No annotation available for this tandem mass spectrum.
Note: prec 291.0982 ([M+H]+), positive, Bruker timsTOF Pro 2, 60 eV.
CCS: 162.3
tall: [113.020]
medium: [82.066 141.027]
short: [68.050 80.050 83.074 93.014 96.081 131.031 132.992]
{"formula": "C12H16F2N2O2S", "smiles": "Fc1cc(F)cc(S(=O)(=O)N2CCC(CNC)C2)c1", "name": "{[1-(3,5-difluorobenzenesulfonyl)pyrrolidin-3-yl]methyl}(methyl)amine"}
